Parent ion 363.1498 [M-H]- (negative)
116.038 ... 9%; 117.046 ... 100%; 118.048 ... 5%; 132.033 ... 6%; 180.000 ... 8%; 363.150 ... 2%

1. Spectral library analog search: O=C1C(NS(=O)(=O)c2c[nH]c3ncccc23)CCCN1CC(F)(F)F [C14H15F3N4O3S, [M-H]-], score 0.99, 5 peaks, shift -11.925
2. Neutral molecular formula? C17H24N4O3S
3. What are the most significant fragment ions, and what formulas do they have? 180.000 C7H4N2O2S-, 117.046 C7H5N2-, 116.038 C7H4N2-
4. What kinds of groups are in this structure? amide, sulfonamide, pyridine, piperidine
5. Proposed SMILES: CCCC1CCCN(C(=O)CNS(=O)(=O)c2c[nH]c3ncccc23)C1
6. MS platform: Bruker timsTOF Pro 2
7. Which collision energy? 40 eV
8. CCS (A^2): 188.5
